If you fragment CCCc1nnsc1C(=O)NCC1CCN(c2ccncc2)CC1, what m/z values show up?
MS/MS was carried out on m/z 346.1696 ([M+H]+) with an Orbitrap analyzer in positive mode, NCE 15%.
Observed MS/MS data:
318.1635 [100.0];
346.1688 [20.8] = C17H24N5OS+;
190.1335 [11.0] = C11H16N3+;
258.1965 [6.1];
192.1494 [2.8] = C11H18N3+;
218.1286 [2.7] = C12H16N3O+
